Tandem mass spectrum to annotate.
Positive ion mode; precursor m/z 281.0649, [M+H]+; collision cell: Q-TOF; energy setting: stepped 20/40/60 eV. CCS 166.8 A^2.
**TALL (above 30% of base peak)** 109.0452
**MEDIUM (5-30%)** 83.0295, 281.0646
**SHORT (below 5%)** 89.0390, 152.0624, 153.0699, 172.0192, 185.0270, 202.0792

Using [M+H]+, the arithmetic 281.0649 - 1.0073 gives 280.0576 Da for M.
Formula: C14H13FO3S, +2.4 ppm, RDBE 8 (one of 42 candidates at 10 ppm).
Observed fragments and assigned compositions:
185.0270 C8H9O3S+, loss of C6H5F
109.0452 C7H6F+, loss of C7H8O3S; fluorobenzyl
Substructures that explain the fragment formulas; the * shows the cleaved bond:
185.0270 *COc1ccc(S(C)(=O)=O)cc1
109.0452 *Cc1cccc(F)c1
Formula C14H13FO3S - structure CS(=O)(=O)c1ccc(OCc2cccc(F)c2)cc1.
